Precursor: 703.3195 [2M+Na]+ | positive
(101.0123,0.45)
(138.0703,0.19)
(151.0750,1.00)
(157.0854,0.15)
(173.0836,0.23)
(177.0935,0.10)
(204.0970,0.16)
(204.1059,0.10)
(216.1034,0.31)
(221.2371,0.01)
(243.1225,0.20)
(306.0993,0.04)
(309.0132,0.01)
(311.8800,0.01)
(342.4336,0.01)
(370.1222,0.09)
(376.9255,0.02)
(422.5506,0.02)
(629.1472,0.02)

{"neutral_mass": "340.1648", "formula": "C17H20N6O2", "groups": "methoxy, benzene ring", "smiles": "COc1ccc(CN(CC2CC2)c2ccc3nnnn3n2)c(OC)c1", "instrument": "Bruker timsTOF Pro 2", "collision_energy": "60 eV", "ccs": "254.3"}
